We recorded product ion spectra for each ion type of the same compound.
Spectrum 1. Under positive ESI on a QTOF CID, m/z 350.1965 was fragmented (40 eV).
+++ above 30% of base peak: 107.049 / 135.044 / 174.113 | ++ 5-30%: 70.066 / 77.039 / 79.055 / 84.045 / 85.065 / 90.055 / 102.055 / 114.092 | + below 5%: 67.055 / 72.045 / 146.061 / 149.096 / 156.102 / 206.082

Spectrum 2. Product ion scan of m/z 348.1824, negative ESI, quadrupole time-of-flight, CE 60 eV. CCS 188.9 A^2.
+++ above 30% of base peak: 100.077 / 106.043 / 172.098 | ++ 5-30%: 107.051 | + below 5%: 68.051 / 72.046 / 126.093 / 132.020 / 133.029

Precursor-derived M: 349.1892 from 350.1965 as [M+H]+, 349.1897 from 348.1824 as [M-H]-.
FORMULA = C19H27NO5
FRAGMENTS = from the [M-H]- precursor, 172.098 C8H14NO3-; 107.051 C7H7O-; 106.043 C7H6O-; 100.077 C5H10NO-; 72.046 C3H6NO-
SMILES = CC(C)Oc1ccccc1CC(=O)N(CCC(=O)O)C1CCOCC1
